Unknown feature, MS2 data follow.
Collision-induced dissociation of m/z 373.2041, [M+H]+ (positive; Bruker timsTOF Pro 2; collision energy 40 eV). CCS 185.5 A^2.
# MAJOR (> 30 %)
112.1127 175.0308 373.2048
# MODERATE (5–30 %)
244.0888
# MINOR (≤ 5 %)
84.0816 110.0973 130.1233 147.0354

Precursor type [M+H]+; M(neutral) = 373.2041 - 1.0073 = 372.1968 Da.
63 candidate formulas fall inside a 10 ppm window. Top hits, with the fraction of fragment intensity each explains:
C21H29N2O2P +0.4 ppm, 100%
C20H25FN4O2 +1.8 ppm, 100%
C12H24N10O4 -3.7 ppm, 100%
C20H28N4OS -4.2 ppm, 100%
C20H25FN4O2 and C12H24N10O4 tie on the fragments. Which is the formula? C20H25FN4O2 (+1.8 ppm, RDBE 10).
Sub-formulas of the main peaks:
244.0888 C13H11FN3O+, loss of C7H15NO
175.0308 C9H4FN2O+, loss of C11H22N2O
130.1233 C7H16NO+, loss of C13H10FN3O
112.1127 C7H14N+, loss of C13H12FN3O2
84.0816 C5H10N+, loss of C15H16FN3O2; tetrahydropyridinium (piperidine type)
We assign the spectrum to 6-fluoro-7-{3-[2-(piperidin-1-yl)ethoxy]pyrrolidine-1-carbonyl}quinoxaline, formula C20H25FN4O2, SMILES O=C(c1cc2nccnc2cc1F)N1CCC(OCCN2CCCCC2)C1.
